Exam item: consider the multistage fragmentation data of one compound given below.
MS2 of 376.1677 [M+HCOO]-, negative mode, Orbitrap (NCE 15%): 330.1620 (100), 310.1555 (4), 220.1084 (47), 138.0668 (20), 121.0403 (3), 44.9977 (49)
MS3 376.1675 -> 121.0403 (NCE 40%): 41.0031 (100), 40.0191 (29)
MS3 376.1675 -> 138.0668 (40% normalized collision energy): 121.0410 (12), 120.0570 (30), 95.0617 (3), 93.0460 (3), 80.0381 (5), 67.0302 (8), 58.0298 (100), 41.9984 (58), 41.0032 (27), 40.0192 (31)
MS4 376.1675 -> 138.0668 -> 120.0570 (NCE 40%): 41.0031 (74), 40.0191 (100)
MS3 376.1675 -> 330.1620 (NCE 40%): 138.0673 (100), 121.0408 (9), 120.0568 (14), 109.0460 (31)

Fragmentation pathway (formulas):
C19H23FN3O4- -(C13H18FNO3)-> C6H5N2O-
C19H23FN3O4- -(C13H15FO3)-> C6H8N3O- -(H2O)-> C6H6N3-
C19H23FN3O4- -(CH2O2)-> C18H21FN3O2-
Formula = C18H22FN3O2
Smiles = O=C(CCc1cnc[nH]1)N1CCC(O)(Cc2ccccc2F)CC1
